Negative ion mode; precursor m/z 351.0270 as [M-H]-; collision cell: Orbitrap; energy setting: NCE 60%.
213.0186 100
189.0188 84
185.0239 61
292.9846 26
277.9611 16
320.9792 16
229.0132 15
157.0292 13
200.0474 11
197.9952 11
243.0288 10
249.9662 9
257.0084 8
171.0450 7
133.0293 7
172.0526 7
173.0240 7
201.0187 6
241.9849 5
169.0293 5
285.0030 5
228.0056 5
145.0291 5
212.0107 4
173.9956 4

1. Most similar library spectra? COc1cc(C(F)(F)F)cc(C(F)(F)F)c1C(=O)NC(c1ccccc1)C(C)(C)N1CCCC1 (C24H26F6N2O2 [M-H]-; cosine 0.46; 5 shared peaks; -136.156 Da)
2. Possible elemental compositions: C17H12Cl2F2N2 (-0.8 ppm), C10H8N8O5S (+1.3 ppm), C11H13ClF4O6 (+1.7 ppm), C16H13ClO7 (-2.0 ppm), C15H5FN6O4 (-3.8 ppm); 79 CHNOPSFCl formulas within 5 ppm
3. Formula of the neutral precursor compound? C16H13ClO7
4. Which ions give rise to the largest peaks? 213.0186 C12H5O4-; 189.0188 C10H5O4-; 185.0239 C11H5O3-
5. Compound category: Phenylpropanoids and polyketides / Isocoumarins and derivatives
6. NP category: Shikimates and Phenylpropanoids; Coumarins
7. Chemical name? (1R)-2-chloro-1,7-dihydroxy-3,9-dimethoxy-1-methylbenzo[c]chromene-4,6-dione
8. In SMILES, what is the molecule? COC1=C(Cl)C(C)(O)c2c(oc(=O)c3c(O)cc(OC)cc23)C1=O
9. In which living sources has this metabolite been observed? Rhizopycnis vagum
